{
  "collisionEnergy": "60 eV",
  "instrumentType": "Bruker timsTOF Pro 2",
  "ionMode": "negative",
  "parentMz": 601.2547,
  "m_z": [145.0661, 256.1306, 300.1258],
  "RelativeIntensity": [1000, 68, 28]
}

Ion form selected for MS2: [2M-H]-. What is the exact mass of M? 301.1314. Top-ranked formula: C17H19NO4. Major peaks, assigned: 145.0661 C10H9O-. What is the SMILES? C1CCC(C(=O)O)CN1C(=O)c1cc2cc(C)c(C)cc2o1. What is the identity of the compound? 1-(5,6-dimethyl-1-benzofuran-2-carbonyl)piperidine-3-carboxylic acid.
